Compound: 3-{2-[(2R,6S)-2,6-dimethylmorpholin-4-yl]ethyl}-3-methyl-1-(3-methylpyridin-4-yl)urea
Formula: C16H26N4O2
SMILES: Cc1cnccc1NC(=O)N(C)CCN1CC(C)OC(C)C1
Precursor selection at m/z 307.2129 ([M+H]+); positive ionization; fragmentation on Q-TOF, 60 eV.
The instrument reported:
Tall [>30%]: 135.056
Medium [5-30%]: 92.050 107.061 119.025 142.123 192.114
Short [<5%]: 80.051 84.082 134.048
